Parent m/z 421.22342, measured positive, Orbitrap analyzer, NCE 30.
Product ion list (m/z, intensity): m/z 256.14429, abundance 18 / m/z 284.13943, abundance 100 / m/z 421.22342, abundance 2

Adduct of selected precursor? [M+H]+
Which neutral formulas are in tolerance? C24H28N4O3 (0.0 ppm), C16H30ClFN8O2 (-0.7 ppm), C16H32N6O5S (+1.6 ppm); 52 CHNOPSFCl formulas within 5 ppm
Molecular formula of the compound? C24H28N4O3
Peak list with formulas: 284.13943 C16H18N3O2+, 256.14429 C15H18N3O+
Product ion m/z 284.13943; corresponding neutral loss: C8H11NO
Does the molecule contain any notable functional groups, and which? amide; benzene ring; piperidine; pyrimidine
Connectivity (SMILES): c1cc(OCC)ccc1NC(=O)Cn1c(=O)nc(N2CCCC(C)C2)c2ccccc21
Name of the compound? N-(4-ETHOXYPHENYL)-2-[4-(3-METHYLPIPERIDIN-1-YL)-2-OXO-1,2-DIHYDROQUINAZOLIN-1-YL]ACETAMIDE
